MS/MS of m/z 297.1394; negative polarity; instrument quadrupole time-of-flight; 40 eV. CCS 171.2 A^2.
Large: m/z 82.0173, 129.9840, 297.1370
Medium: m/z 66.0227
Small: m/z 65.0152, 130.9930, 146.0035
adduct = [M-H]-
candidate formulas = C13H19F5N2 (-0.5 ppm), C13H28ClO3P (+0.7 ppm), C13H22N4O2S (+1.1 ppm), C12H24ClFN2O3 (+2.4 ppm), C15H20F2N2O2 (-8.7 ppm); 25 CHNOPSFCl formulas within 10 ppm
formula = C13H22N4O2S
fragments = 130.9930 C3H3N2O2S-, 129.9840 C3H2N2O2S-, 66.0227 C3H2N2-
groups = tertiary amine, sulfonamide, piperidine, pyrrolidine, imidazole
smiles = O=S(=O)(c1ncc[nH]1)N1CCCC1CN1CCCCC1
